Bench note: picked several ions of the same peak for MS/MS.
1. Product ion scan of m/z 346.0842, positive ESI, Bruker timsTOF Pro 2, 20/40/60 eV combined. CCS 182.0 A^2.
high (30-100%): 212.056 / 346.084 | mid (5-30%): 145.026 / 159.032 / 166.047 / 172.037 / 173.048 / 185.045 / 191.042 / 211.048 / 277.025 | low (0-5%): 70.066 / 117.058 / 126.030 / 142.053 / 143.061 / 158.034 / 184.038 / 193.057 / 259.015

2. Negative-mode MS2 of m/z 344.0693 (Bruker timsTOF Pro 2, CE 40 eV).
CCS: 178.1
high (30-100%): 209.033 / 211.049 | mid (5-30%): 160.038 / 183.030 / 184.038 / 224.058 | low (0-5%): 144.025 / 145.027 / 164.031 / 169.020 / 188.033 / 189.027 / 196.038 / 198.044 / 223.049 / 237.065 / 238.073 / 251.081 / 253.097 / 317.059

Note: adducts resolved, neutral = 345.0769 from 346.0842 as [M+H]+; 345.0766 from 344.0693 as [M-H]-.
What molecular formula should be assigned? C14H14F3N3O2S. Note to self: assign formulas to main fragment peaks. from the [M-H]- precursor, 211.049 C10H6F3N2-, 209.033 C10H4F3N2-, 145.027 C7H4F3-. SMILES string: CC1(NS(=O)(=O)c2cnn(-c3cccc(C(F)(F)F)c3)c2)CC1.
